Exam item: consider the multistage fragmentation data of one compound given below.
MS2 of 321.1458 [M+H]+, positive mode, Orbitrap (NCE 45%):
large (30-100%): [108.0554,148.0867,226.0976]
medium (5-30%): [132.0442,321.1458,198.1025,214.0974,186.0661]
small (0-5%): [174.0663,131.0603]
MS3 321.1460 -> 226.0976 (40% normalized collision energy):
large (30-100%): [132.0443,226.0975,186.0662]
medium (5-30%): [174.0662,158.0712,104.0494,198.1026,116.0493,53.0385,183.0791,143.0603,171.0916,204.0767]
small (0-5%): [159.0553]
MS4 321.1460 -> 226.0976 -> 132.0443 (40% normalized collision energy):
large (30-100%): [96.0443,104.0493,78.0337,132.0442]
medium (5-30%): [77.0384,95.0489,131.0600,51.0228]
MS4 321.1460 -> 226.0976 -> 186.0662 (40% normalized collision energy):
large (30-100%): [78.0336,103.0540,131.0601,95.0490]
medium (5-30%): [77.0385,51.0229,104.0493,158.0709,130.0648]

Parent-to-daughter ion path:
C17H17N6O+ -(C4H5N3)-> C13H12N3O+ -(C5H6N2)-> C8H6NO+
C17H17N6O+ -(C4H5N3)-> C13H12N3O+ -(C3H4)-> C10H8N3O+
- Determine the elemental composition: C17H16N6O
- SMILES: C1(Cn2nc(-c3ccncc3)ccc2=O)CN(c2ncccn2)C1
